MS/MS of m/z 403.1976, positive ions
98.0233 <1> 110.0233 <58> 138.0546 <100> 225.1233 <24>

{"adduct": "[M+H]+", "neutral_mass": "402.1903", "formula": "C20H26N4O5", "fragments": "225.1233 C11H17N2O3+, 138.0546 C7H8NO2+, 110.0233 C5H4NO2+", "groups": "amide, lactam, tertiary amine, morpholine", "smiles": "Cc1cc(N2CC34C=CC(O3)C(C(=O)NCCCN3CCOCC3)C4C2=O)no1", "instrument": "Orbitrap ID-X", "collision_energy": "60% (normalized)"}
